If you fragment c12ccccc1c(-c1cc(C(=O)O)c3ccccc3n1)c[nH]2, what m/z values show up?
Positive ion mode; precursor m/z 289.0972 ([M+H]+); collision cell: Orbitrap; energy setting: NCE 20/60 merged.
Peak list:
INTENSE (over 30%): 289.0970 [C18H13N2O2+] | MODERATE (5 to 30%): 116.0495 [C8H6N+] 117.0573 [C8H7N+] 128.0495 [C9H6N+] 217.0887 243.0917 [C17H11N2+] 245.1073 [C17H13N2+] 261.1021 [C17H13N2O+]
